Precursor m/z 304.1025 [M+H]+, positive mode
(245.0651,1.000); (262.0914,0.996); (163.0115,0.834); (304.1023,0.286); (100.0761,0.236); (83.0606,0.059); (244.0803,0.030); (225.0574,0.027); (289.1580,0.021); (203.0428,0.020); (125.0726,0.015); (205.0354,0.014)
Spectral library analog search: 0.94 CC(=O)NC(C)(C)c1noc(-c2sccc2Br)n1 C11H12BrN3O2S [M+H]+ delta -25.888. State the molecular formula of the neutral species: C11H12F3N5O2. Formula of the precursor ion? C11H13F3N5O2+. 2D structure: c1(C(C)(C)NC(C)=O)noc(-c2[nH]ncc2C(F)(F)F)n1. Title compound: N-(2-{5-[4-(trifluoromethyl)-1H-pyrazol-5-yl]-1,2,4-oxadiazol-3-yl}propan-2-yl)acetamide. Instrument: Bruker timsTOF Pro 2. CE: 20 eV. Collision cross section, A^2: 162.3.
